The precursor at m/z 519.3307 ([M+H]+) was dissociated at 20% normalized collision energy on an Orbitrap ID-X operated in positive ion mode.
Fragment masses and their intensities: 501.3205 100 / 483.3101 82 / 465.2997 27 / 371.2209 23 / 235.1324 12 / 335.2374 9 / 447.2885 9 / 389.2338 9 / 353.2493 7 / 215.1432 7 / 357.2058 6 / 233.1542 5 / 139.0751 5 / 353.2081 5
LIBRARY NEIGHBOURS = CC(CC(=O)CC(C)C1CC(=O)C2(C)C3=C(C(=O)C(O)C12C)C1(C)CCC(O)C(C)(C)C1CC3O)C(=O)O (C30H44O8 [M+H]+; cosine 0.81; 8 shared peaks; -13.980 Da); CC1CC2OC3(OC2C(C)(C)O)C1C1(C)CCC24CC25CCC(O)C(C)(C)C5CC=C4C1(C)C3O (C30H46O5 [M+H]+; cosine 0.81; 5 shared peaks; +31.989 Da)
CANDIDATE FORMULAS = C30H46O7 (-1.8 ppm), C19H48ClN8O4P (+1.8 ppm), C21H48F2N6O2S2 (-2.7 ppm); 66 CHNOPSFCl formulas within 5 ppm
FORMULA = C30H46O7
NEUTRAL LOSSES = H2O (water) to 501.3205; H4O2 (two waters) to 483.3101
CLASS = Lipids and lipid-like molecules / Prenol lipids
NP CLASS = Terpenoids > Triterpenoids
NAME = Ganoderic Acid C2
SMILES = C(C(=O)CC(C)C1CC(O)C2(C)C3=C(C(=O)CC12C)C1(C)CCC(O)C(C)(C)C1CC3O)C(C)C(=O)O
